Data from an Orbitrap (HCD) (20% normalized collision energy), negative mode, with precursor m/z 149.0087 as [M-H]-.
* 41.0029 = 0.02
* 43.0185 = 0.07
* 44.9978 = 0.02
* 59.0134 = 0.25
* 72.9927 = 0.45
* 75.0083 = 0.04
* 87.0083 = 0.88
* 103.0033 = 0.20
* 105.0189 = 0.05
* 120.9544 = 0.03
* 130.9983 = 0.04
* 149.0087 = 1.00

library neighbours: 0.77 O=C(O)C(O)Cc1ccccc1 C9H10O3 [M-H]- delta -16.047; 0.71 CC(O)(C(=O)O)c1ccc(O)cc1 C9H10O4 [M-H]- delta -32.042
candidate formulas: C4H6O6 (-3.1 ppm)
formula: C4H6O6
diagnostic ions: 59.0134 = acetate or sugar cross-ring ion
class: Organooxygen compounds / Carbohydrates and carbohydrate conjugates
np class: Fatty acids / Fatty Acids and Conjugates
smiles: O=C(O)C(O)C(O)C(=O)O
name: Tartaric acid
